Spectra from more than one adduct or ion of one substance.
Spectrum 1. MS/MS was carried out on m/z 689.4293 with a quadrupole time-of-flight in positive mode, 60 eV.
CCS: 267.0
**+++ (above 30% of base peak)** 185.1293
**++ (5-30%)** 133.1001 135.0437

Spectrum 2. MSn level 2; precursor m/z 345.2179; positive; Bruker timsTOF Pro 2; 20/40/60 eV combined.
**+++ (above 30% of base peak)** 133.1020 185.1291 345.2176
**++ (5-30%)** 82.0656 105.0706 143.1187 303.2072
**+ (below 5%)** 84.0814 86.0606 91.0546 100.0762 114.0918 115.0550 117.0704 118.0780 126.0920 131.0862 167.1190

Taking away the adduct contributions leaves 344.2110 from 689.4293 as [2M+H]+, 344.2106 from 345.2179 as [M+H]+.
Candidate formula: C20H28N2O3
Key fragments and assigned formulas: from the [2M+H]+ precursor, 185.1293 C9H17N2O2+; 135.0437 C8H7O2+; 133.1001 C10H13+
SMILES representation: CC(=O)N1CCOC2CCN(C(=O)Cc3c(C)cc(C)cc3C)CC21
